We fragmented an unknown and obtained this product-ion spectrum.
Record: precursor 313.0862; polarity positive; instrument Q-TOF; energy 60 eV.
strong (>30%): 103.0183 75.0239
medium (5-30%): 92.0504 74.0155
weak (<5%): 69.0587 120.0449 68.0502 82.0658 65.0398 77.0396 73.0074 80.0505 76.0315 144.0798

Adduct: [M+H]+
Neutral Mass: 312.0780
Diagnostic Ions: 77.0396 = phenyl
Formula: C13H16N2O5S
Rdbe: 7
Groups: carboxylic acid; amide; sulfonamide; benzene ring; pyrrolidine
Smiles: NC(=O)c1ccc(S(=O)(=O)N2CCC(CC(=O)O)C2)cc1
